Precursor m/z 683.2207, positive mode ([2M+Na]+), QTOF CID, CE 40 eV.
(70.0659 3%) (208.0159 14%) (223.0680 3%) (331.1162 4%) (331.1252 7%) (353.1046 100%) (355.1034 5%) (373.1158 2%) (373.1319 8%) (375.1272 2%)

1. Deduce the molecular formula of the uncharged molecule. C16H18N4O2S
2. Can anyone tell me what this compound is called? 2-{[1-(5-methyl-1,3,4-oxadiazol-2-yl)ethyl]sulfanyl}-5-[4-(propan-2-yl)phenyl]-1,3,4-oxadiazole
3. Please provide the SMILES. Cc1nnc(C(C)Sc2nnc(-c3ccc(C(C)C)cc3)o2)o1
